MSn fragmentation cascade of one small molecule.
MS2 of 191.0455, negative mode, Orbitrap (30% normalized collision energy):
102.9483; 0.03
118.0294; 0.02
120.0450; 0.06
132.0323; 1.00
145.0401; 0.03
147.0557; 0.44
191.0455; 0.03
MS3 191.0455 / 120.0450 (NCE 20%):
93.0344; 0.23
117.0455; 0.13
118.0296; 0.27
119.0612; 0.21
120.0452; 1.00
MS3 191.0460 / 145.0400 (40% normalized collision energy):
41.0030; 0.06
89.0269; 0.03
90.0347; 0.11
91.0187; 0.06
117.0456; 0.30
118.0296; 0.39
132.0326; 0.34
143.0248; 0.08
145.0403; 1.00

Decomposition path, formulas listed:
C9H7N2O3-, minus CH2O2 gives C8H5N2O-
Adduct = [M-H]-
Formula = C9H8N2O3
Smiles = Cn1ncc2cc(C(=O)O)cc(O)c21
